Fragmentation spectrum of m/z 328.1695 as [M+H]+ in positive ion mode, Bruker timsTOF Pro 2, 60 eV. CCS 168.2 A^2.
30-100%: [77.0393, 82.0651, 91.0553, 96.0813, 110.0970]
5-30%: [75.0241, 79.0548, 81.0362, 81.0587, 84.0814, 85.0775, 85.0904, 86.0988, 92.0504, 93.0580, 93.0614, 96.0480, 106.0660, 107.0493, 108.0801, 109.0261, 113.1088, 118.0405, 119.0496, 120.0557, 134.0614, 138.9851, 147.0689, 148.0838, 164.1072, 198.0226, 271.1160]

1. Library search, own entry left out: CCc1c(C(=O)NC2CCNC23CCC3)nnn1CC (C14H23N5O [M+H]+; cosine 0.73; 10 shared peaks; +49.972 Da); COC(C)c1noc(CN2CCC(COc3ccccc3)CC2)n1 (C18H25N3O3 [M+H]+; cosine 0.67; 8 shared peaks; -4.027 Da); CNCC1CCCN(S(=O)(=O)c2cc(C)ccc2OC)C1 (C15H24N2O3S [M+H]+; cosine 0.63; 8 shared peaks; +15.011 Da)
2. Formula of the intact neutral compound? C15H25N3O3S
3. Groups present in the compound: tertiary amine, sulfonamide, benzene ring, piperazine
4. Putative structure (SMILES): CN1CCN(CCOc2ccc(S(N)(=O)=O)cc2)CC1(C)C
